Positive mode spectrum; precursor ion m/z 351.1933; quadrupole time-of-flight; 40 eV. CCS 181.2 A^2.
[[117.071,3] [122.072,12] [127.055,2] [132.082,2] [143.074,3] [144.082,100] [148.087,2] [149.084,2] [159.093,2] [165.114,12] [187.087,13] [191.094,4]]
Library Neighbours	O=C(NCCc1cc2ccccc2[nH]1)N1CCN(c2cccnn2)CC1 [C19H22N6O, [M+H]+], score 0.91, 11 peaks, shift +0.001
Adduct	[M+H]+
Formula	C19H22N6O
Precursor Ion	C19H23N6O+
Fragments	191.094 C9H11N4O+, 187.087 C11H11N2O+, 165.114 C8H13N4+, 144.082 C10H10N+, 122.072 C6H8N3+
Rdbe	12
Smiles	O=C(NCCc1cc2ccccc2[nH]1)N1CCN(c2cnccn2)CC1
